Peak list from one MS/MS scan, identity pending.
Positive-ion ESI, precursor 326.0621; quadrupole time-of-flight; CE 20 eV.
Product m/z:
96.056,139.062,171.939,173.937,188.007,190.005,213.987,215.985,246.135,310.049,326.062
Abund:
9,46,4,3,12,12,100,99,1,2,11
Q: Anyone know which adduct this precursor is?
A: [M+H]+
Q: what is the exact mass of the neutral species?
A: 325.0538
Q: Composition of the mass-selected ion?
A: C12H17BrN5O+
Q: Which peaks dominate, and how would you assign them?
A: 213.987 C8H9BrNO+; 188.007 C7H11BrN+; 139.062 C5H7N4O+
Q: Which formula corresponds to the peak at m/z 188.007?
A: C7H11BrN+
Q: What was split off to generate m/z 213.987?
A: C4H8N4
Q: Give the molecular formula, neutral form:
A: C12H16BrN5O
Q: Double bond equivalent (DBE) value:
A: 7
Q: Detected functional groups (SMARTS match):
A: amide; aryl bromide
Q: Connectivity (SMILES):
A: Cc1nc(CNC(=O)c2cc(Br)cn2C(C)C)n[nH]1
